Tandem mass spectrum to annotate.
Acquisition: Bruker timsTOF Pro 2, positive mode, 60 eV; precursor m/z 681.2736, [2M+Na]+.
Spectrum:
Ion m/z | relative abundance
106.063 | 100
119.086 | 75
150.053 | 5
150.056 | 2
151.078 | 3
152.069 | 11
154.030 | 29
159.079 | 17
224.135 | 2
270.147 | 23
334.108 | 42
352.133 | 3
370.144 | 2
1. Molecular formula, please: C19H20FNO3
2. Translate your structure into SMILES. C(=O)(Cc1ccc(OC)c(OC)c1)N1CCCc2ccc(F)cc21
